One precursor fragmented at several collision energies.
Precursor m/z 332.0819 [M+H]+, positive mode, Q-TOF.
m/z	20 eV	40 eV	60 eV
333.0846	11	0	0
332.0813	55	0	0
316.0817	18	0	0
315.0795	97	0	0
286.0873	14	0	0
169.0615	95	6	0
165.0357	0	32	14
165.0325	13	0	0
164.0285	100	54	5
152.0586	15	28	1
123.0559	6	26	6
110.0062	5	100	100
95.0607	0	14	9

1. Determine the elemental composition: C14H13N5O3S
2. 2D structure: COc1cc(NCc2nc(-c3cccs3)n[nH]2)ccc1[N+](=O)[O-]
3. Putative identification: 3-methoxy-4-nitro-N-{[3-(thiophen-2-yl)-1H-1,2,4-triazol-5-yl]methyl}aniline
